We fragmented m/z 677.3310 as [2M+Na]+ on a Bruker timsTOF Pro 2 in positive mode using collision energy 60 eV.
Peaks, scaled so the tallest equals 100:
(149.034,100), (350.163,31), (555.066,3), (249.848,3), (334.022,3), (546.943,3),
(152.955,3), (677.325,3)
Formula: C17H21N5O2
Groups: amide; benzene ring; pyrrolidine
Smiles: Cc1ccc(C2(C)CCN(C(=O)c3cn(CC(N)=O)nn3)C2)cc1
